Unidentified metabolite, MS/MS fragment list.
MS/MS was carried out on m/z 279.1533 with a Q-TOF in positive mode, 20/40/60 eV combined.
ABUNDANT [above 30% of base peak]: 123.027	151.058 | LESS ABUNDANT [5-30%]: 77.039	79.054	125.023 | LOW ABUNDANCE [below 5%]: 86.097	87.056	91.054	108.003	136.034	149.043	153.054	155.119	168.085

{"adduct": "[M+H]+", "formula": "C15H22N2OS", "smiles": "C1CCC(NC(=O)NCCSc2ccc(C)cc2)C1"}
